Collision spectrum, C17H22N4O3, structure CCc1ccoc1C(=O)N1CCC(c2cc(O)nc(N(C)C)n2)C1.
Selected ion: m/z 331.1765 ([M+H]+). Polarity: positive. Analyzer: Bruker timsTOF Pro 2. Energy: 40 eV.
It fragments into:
over 30%: 123.045 | 5 to 30%: 192.114; 235.120 | up to 5%: 95.050; 122.061; 180.114
